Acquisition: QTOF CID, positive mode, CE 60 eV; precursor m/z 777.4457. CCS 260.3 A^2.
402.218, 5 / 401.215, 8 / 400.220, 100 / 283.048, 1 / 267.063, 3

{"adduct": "[2M+Na]+", "formula": "C18H30F3N3O2"}
